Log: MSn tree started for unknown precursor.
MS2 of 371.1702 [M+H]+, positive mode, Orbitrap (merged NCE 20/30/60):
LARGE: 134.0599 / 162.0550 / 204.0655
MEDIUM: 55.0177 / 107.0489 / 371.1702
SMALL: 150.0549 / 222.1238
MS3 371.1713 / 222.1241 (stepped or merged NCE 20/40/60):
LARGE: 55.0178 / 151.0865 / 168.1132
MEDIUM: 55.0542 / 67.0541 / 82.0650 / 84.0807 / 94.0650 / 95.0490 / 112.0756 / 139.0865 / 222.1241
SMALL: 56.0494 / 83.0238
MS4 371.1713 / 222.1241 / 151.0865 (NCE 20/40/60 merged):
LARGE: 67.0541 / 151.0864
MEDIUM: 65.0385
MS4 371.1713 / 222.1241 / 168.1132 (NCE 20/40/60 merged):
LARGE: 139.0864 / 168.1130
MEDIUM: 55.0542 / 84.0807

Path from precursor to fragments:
C19H23N4O4+, minus C8H7NO2 gives C11H16N3O2+, minus C3H5NO gives C8H11N2O+
C19H23N4O4+, minus C8H7NO2 gives C11H16N3O2+, minus C3H2O gives C8H14N3O+
1. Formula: C19H22N4O4
2. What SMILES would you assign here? Cc1noc(C2CCCN(C(=O)CCN3C(=O)COc4ccccc43)C2)n1
